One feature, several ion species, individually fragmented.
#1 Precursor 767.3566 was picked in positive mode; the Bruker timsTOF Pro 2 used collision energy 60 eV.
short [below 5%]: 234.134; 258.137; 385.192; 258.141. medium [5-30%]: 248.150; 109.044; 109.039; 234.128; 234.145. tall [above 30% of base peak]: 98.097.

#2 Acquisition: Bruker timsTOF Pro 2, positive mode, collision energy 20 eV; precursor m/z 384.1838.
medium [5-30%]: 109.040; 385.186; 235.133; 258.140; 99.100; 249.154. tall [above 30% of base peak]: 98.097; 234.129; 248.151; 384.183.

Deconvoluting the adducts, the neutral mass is 383.1747 from 767.3566 as [2M+H]+; 383.1765 from 384.1838 as [M+H]+.
Formula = C20H22FN5O2
Fragments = from the [M+H]+ precursor, 258.140 C15H17FN3+, 248.151 C12H18N5O+, 234.129 C14H17FNO+, 98.097 C6H12N+
Name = 2-(2-fluorophenyl)-1-{2-[5-(1-methyl-1H-pyrazol-4-yl)-1,2,4-oxadiazol-3-yl]azepan-1-yl}ethan-1-one
Smiles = Cn1cc(-c2nc(C3CCCCCN3C(=O)Cc3ccccc3F)no2)cn1
